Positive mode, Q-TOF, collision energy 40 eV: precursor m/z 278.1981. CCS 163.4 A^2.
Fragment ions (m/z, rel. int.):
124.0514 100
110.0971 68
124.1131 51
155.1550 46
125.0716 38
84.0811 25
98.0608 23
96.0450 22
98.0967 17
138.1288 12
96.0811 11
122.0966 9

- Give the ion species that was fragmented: [M+H]+
- What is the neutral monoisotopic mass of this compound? 277.1903
- Which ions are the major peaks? 124.1131 C8H14N+, 124.0514 C5H6N3O+, 110.0971 C7H12N+
- Which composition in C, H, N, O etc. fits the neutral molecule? C14H23N5O
- Which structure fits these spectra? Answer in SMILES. CN1CCCC2CN(C(=O)Cc3cnnn3C)CCC21
- What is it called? 2-(1-methyl-1H-1,2,3-triazol-5-yl)-1-(1-methyl-decahydro-1,6-naphthyridin-6-yl)ethan-1-one
